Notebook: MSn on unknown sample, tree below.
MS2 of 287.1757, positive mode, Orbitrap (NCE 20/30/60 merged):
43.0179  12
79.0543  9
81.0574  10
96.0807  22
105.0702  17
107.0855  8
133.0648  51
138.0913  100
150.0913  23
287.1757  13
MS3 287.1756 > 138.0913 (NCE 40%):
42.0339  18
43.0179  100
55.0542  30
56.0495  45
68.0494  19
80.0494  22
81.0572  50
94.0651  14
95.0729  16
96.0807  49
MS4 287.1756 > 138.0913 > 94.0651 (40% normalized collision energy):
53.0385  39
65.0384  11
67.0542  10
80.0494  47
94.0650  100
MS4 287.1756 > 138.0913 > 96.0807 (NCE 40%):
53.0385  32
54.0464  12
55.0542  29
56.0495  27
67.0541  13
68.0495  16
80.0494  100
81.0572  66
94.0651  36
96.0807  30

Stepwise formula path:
C17H23N2O2+ -(C9H11NO)-> C8H12NO+ -(C2H4O)-> C6H8N+
C17H23N2O2+ -(C9H11NO)-> C8H12NO+ -(C2H2O)-> C6H10N+
Question: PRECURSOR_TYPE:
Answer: [M+H]+
Question: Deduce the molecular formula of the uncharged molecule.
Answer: C17H22N2O2
Question: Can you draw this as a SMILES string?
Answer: CCC(NC(=O)c1ccc(C)cc1C)c1c(C)noc1C
